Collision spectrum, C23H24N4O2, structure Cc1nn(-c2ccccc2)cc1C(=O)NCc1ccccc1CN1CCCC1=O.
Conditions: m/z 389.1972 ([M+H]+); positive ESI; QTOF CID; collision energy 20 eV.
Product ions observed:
185.0715[100%] [C11H9N2O+];188.1087[67%] [C12H14NO+];389.1979[60%] [C23H25N4O2+];159.0926[38%] [C10H11N2+];187.1238[35%] [C12H15N2+];231.1136[26%] [C13H15N2O2+];105.0705[6%] [C8H9+];304.1444[4%] [C19H18N3O+]
CCS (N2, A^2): 200.4
